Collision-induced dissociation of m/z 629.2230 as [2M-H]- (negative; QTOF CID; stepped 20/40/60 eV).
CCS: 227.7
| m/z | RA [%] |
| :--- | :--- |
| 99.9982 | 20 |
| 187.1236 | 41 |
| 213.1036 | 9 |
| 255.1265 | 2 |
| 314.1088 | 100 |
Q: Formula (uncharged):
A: C15H17N5OS
Q: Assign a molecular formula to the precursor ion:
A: C30H33N10O2S2-
Q: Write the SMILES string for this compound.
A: CCc1cccc2c(CCNC(=O)Nc3nncs3)c[nH]c12
Q: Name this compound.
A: 3-[2-(7-ethyl-1H-indol-3-yl)ethyl]-1-(1,3,4-thiadiazol-2-yl)urea
